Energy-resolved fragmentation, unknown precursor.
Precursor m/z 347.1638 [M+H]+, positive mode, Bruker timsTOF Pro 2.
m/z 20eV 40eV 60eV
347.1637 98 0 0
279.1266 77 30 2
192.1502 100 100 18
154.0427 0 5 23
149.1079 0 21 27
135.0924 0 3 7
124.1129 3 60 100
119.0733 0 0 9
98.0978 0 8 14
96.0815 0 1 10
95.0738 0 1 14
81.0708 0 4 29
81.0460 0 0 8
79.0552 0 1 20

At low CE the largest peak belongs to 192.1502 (C11H18N3+); by high CE, 124.1129 (C8H14N+) is largest.
What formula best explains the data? C18H23ClN4O. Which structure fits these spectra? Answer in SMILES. CC(C(=O)Nc1ccccc1Cl)N1CCC(Cn2cccn2)CC1.
